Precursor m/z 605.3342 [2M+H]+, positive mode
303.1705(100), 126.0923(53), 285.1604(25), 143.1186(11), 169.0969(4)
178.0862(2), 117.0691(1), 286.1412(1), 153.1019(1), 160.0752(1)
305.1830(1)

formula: C17H22N2O3
fragments: 303.1705 C17H23N2O3+; 285.1604 C17H21N2O2+; 169.0969 C8H13N2O2+; 143.1186 C7H15N2O+; 126.0923 C7H12NO+
smiles: CC1(C)NC(=O)CCC1NC(=O)C1(O)Cc2ccccc2C1
instrument: Bruker timsTOF Pro 2
collision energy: 40 eV
ccs: 246.1
